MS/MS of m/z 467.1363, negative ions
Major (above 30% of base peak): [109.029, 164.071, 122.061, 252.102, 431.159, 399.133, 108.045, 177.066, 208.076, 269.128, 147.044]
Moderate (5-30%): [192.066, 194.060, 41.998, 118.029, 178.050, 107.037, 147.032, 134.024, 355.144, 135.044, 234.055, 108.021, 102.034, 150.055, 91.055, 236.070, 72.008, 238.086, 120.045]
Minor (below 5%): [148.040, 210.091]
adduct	[M+Cl]-
formula	C25H24N2O5
fragments	431.159 C25H23N2O5-, 399.133 C24H19N2O4-, 164.071 C9H10NO2-, 122.061 C7H8NO-, 109.029 C6H5O2-
neutral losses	ClH (hydrogen chloride) to 431.159
smiles	COc1cccc(NC(=O)C(Cc2ccccc2)NC(=O)C2COc3ccccc3O2)c1
name	EiM08-08788
instrument	Orbitrap ID-X, MSn scans merged into one pseudo-MS2
collision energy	stepped or merged NCE 15/20/40/60
